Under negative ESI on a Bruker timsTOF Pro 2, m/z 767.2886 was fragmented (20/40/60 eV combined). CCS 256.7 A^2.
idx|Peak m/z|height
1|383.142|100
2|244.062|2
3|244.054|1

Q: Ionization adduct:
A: [2M-H]-
Q: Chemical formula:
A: C17H20N8OS
Q: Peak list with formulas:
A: 383.142 C17H19N8OS-
Q: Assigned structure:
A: [nH]1nnc(C2CCN(C(=O)C3CCCN3c3ncnc4sc(C)cc34)C2)n1
Q: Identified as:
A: 5-[1-(1-{6-methylthieno[2,3-d]pyrimidin-4-yl}pyrrolidine-2-carbonyl)pyrrolidin-3-yl]-2H-1,2,3,4-tetrazole
